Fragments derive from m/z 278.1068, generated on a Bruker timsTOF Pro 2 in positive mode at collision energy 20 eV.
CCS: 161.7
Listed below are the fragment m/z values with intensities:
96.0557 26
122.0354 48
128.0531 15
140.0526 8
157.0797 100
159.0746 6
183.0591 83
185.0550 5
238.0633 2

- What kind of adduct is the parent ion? [M+H]+
- Precursor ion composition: C12H16N5OS+
- Key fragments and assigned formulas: 183.0591 C8H11N2OS+, 157.0797 C7H13N2S+, 128.0531 C6H10NS+, 122.0354 C5H4N3O+, 96.0557 C4H6N3+
- Neutral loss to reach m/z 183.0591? C4H5N3
- Molecular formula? C12H15N5OS
- RDBE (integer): 8
- Functional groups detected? urea, thiazole
- Propose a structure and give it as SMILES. Cc1cnc(C(C)CNC(=O)Nc2cccnn2)s1
